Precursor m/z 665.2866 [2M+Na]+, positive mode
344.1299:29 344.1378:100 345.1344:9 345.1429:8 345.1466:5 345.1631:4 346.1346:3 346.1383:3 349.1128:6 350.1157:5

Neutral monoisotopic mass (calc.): 321.1477
MolecularFormula: C19H19N3O2
What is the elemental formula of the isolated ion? C38H38N6NaO4+
What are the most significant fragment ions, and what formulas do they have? 344.1378 C19H19N3NaO2+
Count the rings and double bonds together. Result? 12
Instrument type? Bruker timsTOF Pro 2
Which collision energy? 60 eV
CCS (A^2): 249.3
